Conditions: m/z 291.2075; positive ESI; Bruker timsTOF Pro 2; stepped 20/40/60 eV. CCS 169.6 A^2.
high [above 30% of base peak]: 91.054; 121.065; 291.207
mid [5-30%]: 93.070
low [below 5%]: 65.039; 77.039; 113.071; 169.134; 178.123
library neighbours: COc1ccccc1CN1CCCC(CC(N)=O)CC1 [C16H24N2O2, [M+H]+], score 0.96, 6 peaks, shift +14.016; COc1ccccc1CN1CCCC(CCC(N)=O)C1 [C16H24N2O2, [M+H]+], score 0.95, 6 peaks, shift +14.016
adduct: [M+H]+
neutral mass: 290.1994
formula: C17H26N2O2
diagnostic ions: 91.054 = benzyl/tropylium
smiles: COc1ccccc1CN(C)C1CCN(C(C)(C)C)C1=O
